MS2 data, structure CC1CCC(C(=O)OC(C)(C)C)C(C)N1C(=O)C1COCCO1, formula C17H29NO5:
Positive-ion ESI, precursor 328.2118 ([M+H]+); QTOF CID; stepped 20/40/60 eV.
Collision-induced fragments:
DOMINANT (30-100%) | 158.1185 / 272.1499
INTERMEDIATE (5-30%) | 87.0447 / 112.1129 / 140.1081 / 328.2125
MINOR (0-5%) | 123.0815 / 254.1396
